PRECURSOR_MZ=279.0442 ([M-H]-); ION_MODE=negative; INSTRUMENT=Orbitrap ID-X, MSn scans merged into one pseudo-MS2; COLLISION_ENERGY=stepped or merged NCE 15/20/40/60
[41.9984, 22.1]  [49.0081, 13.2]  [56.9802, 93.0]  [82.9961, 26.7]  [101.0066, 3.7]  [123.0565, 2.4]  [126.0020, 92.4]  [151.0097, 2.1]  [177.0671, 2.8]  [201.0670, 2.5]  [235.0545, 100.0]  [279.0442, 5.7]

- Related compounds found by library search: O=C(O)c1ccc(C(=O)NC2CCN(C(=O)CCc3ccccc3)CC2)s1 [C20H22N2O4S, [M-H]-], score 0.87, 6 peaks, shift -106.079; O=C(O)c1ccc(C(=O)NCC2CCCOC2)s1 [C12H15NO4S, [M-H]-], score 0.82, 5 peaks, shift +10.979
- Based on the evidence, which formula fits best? C12H12N2O4S
- Composition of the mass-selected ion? C12H11N2O4S-
- Key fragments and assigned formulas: 235.0545 C11H11N2O2S-; 126.0020 C5H4NOS-; 82.9961 C4H3S-
- What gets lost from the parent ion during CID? CO2 (carbon dioxide) to 235.0545
- Assigned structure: Cc1noc(C)c1CNC(=O)c1ccc(C(=O)O)s1
